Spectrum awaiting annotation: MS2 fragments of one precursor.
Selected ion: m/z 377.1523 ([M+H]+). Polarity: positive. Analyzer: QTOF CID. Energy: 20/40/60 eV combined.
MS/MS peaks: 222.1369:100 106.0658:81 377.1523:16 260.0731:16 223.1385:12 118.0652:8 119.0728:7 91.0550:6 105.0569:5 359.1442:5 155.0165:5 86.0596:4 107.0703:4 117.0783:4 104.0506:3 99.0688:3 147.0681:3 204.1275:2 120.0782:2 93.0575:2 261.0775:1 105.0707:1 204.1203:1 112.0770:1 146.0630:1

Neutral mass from [M+H]+: 377.1523 - 1.0073 = 376.1450 Da.
10 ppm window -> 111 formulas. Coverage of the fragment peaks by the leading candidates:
C14H25ClN6O2S +0.5 ppm, 100%
C13H25N6O3PS +1.0 ppm, 100%
C16H22F2N2O6 +1.1 ppm, 100%
C19H24N2O4S -1.7 ppm, 100%
C12H21FN8O3S +2.4 ppm, 100%
Equal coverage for C19H24N2O4S and C16H22F2N2O6 in the MS/MS; the formula we report is C19H24N2O4S (-1.7 ppm, RDBE 9).
Sub-formulas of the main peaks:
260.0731 C14H14NO2S+, loss of C5H11NO2
222.1369 C12H18N2O2+, loss of C7H7O2S
119.0728 C8H9N+, loss of C11H16NO4S
118.0652 C8H8N+, loss of C11H17NO4S
106.0658 C7H8N+, loss of C12H17NO4S
The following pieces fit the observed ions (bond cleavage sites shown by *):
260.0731 *CN(c1ccccc1)S(=O)(=O)c1ccc(C)cc1
222.1369 *N(CCC(=O)NC(C)CO)c1ccccc1
119.0728 *CCN(*)c1ccccc1
118.0652 *CCN(*)c1ccccc1
Final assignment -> N-(1-hydroxypropan-2-yl)-3-(N-phenyl-4-methylbenzenesulfonamido)propanamide, C19H24N2O4S, c1(C)ccc(S(=O)(=O)N(CCC(=O)NC(C)CO)c2ccccc2)cc1
Stereochemistry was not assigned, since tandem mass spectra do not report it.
